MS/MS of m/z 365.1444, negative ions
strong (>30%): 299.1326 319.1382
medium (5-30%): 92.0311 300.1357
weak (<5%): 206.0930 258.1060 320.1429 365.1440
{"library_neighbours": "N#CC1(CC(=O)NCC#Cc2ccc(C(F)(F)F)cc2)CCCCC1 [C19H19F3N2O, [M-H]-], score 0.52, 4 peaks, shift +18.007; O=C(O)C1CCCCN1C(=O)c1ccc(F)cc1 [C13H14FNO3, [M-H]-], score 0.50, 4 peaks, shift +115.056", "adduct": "[M+HCOO]-", "neutral_mass": "320.1460", "formula": "C13H19F3N4O2", "fragments": "319.1382 C13H18F3N4O2-; 299.1326 C13H17F2N4O2-; 92.0311 C3H4F2N-", "rdbe": "5", "smiles": "Cc1c(C2OCCC2NC(=O)NC(C)C(F)(F)F)cnn1C", "instrument": "Bruker timsTOF Pro 2", "collision_energy": "stepped 20/40/60 eV", "ccs": "180.4"}
